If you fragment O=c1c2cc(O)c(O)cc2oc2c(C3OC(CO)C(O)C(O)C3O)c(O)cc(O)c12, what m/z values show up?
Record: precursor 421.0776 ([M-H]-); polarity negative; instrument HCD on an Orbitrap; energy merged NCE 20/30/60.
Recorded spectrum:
**+++ above 30% of base peak** 258.0160 [C13H6O6-] 301.0341 [C15H9O7-] 331.0445 [C16H11O8-] 421.0756 [C19H17O11-]
**++ 5-30%** 259.0239 [C13H7O6-] 271.0240 [C14H7O6-] 272.0317 [C14H8O6-] 273.0396 [C14H9O6-] 285.0394 [C15H9O6-]
**+ below 5%** 109.0294 [C6H5O2-] 151.0036 [C7H3O4-] 227.0345 [C13H7O4-] 313.0342 [C16H9O7-] 343.0444 [C17H11O8-] 361.0547 [C17H13O9-] 403.0650 [C19H15O10-]
